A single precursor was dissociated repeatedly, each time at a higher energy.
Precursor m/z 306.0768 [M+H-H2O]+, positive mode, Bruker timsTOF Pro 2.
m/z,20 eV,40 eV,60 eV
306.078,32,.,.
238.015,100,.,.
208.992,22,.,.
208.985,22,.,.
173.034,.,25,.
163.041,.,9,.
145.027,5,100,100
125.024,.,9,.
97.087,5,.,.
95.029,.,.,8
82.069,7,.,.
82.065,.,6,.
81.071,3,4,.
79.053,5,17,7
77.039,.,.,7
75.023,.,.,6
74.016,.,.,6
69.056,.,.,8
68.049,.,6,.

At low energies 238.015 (C8H7F3NO2S+) dominates the spectrum; 145.027 (C7H4F3+) does so at high energies.
1. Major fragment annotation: 238.015 C8H7F3NO2S+, 145.027 C7H4F3+, 79.053 C6H7+
2. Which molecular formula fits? C13H16F3NO3S
3. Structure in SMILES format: O=S(=O)(NCCC1CCCO1)c1ccc(C(F)(F)F)cc1
4. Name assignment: N-[2-(oxolan-2-yl)ethyl]-4-(trifluoromethyl)benzene-1-sulfonamide
